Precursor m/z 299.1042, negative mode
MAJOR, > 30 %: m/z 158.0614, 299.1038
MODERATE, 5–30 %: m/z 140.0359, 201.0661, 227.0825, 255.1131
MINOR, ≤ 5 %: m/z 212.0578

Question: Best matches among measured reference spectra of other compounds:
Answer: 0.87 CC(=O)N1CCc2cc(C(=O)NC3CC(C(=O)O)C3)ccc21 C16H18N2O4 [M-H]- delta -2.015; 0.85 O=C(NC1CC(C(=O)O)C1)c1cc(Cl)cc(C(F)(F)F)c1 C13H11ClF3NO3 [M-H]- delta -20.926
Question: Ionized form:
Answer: [M-H]-
Question: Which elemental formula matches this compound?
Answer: C16H16N2O4
Question: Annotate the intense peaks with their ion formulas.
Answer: 255.1131 C15H15N2O2-, 158.0614 C10H8NO-, 140.0359 C6H6NO3-
Question: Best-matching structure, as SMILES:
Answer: Cc1c(C(=O)NC2CC(C(=O)O)C2)[nH]c(=O)c2ccccc12
Question: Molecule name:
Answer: (1r,3r)-3-(4-methyl-1-oxo-1,2-dihydroisoquinoline-3-amido)cyclobutane-1-carboxylic acid
Question: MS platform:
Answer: Bruker timsTOF Pro 2
Question: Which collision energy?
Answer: 20 eV
Question: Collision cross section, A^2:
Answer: 174.3
